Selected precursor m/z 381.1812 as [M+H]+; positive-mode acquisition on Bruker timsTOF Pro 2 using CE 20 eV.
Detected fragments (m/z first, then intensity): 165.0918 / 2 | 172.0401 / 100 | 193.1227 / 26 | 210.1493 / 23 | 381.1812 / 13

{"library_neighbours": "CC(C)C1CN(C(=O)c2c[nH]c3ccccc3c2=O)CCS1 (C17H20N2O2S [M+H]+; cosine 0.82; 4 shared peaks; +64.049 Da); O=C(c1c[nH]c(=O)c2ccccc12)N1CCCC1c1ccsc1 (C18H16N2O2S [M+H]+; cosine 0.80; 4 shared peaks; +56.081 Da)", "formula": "C22H24N2O4", "fragments": "210.1493 C12H20NO2+; 193.1227 C12H17O2+; 172.0401 C10H6NO2+", "smiles": "CCOc1ccc(CCNC(=O)c2c[nH]c(=O)c3ccccc23)cc1OCC", "name": "N-[2-(3,4-diethoxyphenyl)ethyl]-1-oxo-1,2-dihydroisoquinoline-4-carboxamide"}
